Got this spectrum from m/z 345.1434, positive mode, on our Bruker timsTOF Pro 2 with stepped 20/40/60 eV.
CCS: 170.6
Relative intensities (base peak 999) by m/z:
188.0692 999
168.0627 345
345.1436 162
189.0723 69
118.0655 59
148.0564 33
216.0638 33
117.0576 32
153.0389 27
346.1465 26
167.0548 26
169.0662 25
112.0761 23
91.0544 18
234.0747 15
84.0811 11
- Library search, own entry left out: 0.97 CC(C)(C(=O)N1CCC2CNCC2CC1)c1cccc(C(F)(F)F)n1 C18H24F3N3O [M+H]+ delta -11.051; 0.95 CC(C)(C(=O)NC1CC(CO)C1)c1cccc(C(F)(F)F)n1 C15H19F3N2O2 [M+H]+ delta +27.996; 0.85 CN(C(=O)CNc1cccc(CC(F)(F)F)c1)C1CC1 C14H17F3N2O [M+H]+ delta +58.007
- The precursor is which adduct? [M+H]+
- Candidate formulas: C13H21ClN6O3 (-0.7 ppm), C16H22F2N2O2S (-2.6 ppm), C16H19F3N2O3 (+3.9 ppm), C14H27F2O3PS (-7.4 ppm); 71 CHNOPSFCl formulas within 10 ppm
- Top-ranked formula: C16H19F3N2O3
- Annotated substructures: carboxylic acid; amide; pyridine; piperidine; trifluoromethyl
- What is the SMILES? CC(C)(C(=O)N1CCCC(C(=O)O)C1)c1cccc(C(F)(F)F)n1
